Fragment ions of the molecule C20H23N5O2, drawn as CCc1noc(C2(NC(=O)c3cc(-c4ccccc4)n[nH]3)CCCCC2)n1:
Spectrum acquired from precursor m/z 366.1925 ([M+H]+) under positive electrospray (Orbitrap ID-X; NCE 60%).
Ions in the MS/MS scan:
79.0539(3) (C6H7+)|81.0695(24) (C6H9+)|83.0600(2) (C4H7N2+)|98.0961(14) (C6H12N+)|109.0645(7) (C7H9O+)|115.0540(3)|116.0492(5)|119.0601(2) (C7H7N2+)|121.0758(2) (C7H9N2+)|136.0755(16) (C8H10NO+)|163.0865(5) (C9H11N2O+)|171.0554(16) (C10H7N2O+)|179.1182(5) (C10H15N2O+)|189.0660(100) (C10H9N2O2+)
